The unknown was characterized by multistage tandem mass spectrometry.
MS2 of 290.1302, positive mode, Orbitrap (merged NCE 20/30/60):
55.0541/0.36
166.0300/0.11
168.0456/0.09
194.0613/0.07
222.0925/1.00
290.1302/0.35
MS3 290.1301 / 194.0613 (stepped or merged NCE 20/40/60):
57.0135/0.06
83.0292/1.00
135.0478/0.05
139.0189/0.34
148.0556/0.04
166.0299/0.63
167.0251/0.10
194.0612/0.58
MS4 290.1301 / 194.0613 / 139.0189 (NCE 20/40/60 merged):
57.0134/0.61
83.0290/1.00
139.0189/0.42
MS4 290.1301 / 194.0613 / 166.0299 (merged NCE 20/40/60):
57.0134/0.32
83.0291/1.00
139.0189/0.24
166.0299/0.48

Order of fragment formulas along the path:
C15H17FN3O2+, minus C5H8N2 gives C10H9FNO2+, minus C3H5N gives C7H4FO2+
C15H17FN3O2+, minus C5H8N2 gives C10H9FNO2+, minus C2H4 gives C8H5FNO2+
So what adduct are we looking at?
[M+H]+
Molecular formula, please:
C15H16FN3O2
Compound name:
3-(4-(1H-PYRAZOL-1-YL)PIPERIDIN-1-YL)-5-FLUOROBENZOIC ACID
Deduced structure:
O=C(O)c1cc(F)cc(N2CCC(n3cccn3)CC2)c1
